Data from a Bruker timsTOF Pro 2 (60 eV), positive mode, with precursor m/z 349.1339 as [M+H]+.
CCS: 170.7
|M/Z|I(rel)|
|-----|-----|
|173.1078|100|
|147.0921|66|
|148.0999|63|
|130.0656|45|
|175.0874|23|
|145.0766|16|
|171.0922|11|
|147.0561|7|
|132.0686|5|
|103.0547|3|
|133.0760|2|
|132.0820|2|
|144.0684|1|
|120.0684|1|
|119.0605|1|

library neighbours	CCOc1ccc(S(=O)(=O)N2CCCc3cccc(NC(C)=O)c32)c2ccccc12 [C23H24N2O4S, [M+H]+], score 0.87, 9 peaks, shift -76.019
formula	C16H20N4O3S
groups	amide, aniline nitrogen, sulfonamide, benzene ring, imidazole
smiles	CC(=O)Nc1cccc2c1N(S(=O)(=O)c1cn(C)c(C)n1)CCC2
